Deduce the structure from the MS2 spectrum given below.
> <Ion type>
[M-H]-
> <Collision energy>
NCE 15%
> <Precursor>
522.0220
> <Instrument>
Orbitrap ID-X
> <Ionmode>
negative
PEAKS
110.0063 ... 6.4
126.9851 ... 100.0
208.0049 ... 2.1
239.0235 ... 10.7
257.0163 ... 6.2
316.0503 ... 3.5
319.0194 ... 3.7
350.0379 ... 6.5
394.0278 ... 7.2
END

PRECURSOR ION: C19H16N5O7S3-
FORMULA: C19H17N5O7S3
SMILES: c1ccoc1C(=O)SCC1=C(C(=O)O)N2C(=O)C(NC(=O)C(=NOC)c3csc(N)n3)C2SC1
NAME: Ceftiofur
